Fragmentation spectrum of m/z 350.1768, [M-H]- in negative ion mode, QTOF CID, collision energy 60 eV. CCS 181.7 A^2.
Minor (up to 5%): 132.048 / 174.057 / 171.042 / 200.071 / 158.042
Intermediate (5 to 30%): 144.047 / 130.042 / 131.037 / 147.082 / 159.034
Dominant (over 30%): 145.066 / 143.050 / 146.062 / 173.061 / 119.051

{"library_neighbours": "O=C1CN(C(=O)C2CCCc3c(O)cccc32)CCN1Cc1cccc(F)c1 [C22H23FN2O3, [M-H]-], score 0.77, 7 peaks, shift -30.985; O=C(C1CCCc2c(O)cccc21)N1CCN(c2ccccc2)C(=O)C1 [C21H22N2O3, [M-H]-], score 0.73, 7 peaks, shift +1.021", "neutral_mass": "351.1834", "candidate_formulas": "C14H27ClFN5O2 (+1.0 ppm), C22H25NO3 (+1.8 ppm), C13H30N5O2PS (-4.9 ppm), C14H30ClN5OS (-5.4 ppm); 38 CHNOPSFCl formulas within 10 ppm", "formula": "C22H25NO3", "smiles": "CCOc1ccc2c(c1)CN(C(=O)C1CCCc3c(O)cccc31)CC2"}
